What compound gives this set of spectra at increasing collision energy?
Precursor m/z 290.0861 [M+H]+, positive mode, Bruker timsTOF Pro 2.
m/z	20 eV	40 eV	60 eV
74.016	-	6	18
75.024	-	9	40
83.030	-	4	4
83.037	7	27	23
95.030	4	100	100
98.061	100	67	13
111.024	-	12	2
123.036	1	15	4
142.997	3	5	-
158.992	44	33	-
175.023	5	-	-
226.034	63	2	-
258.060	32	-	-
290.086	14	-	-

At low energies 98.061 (C5H8NO+) dominates the spectrum; 95.030 (C6H4F+) does so at high energies.
1. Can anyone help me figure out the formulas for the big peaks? 258.060 C11H13FNO3S+; 226.034 C10H9FNO2S+; 158.992 C6H4FO2S+; 123.036 C3H9NO2S+; 98.061 C5H8NO+; 95.030 C6H4F+; 83.037 C4H5NO+
2. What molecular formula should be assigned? C12H16FNO4S
3. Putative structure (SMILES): c1cccc(F)c1S(=O)(=O)N1CC(OC)C(OC)C1
4. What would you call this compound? 1-(2-fluorobenzenesulfonyl)-3,4-dimethoxypyrrolidine
